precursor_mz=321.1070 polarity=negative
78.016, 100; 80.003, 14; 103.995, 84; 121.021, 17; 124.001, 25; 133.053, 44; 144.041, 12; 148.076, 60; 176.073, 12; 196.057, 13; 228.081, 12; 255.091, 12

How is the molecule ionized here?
[M+HCOO]-
What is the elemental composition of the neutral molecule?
C12H15F3N2O2
What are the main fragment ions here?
148.076 C9H10NO-, 103.995 C3F2NO-, 78.016 C2H2F2N-
Identify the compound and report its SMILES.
COCc1ccccc1CNC(=O)NCC(F)(F)F
Compound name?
1-{[2-(methoxymethyl)phenyl]methyl}-3-(2,2,2-trifluoroethyl)urea
Which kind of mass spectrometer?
Bruker timsTOF Pro 2
Energy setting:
40 eV
CCS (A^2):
169.2
